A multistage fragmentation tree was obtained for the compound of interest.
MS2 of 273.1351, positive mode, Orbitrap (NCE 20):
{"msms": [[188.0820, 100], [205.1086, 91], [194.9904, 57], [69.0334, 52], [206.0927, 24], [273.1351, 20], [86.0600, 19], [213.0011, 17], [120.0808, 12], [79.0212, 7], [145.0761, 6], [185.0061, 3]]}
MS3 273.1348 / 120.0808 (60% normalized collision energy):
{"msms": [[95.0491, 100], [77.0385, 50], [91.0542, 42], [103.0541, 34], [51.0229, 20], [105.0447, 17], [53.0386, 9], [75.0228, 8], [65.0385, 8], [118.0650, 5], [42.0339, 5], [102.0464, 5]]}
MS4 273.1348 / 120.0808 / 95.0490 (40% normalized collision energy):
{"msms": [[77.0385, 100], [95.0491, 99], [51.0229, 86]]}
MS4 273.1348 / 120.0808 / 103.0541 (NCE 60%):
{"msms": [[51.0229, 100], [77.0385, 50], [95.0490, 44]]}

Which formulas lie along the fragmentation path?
C14H17N4O2+, minus C6H7N3O2 gives C8H10N+, minus H3N gives C8H7+
Precursor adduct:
[M+H]+
Identify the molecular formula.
C14H16N4O2
2D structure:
c1(C(Cc2ccccc2)NC(=O)C2CC2)n[nH]c(=O)[nH]1
